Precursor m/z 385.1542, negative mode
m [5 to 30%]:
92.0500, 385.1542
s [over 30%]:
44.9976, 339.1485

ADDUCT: [M+HCOO]-
FORMULA: C15H24N4O3S
SMILES: CN(C)S(=O)(=O)N1CCC(CNC(=O)Nc2ccccc2)CC1
INSTRUMENT: Orbitrap ID-X
COLLISION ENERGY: NCE 15
